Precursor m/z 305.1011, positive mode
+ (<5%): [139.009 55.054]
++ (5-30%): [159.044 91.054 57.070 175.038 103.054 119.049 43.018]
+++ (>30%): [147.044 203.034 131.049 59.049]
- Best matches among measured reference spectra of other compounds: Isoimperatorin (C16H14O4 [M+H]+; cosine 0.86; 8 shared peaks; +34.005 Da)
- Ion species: [M+H]+
- What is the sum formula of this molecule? C16H16O6
- To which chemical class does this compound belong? Coumarins and derivatives
- Where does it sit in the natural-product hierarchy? Shikimates and Phenylpropanoids > Coumarins > Furocoumarins
- Putative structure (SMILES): CC(C)(O)C(O)COc1c2ccoc2cc2oc(=O)ccc12
- Compound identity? Oxypeucedanin
- Instrument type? Orbitrap ID-X
- Which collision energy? NCE 60%
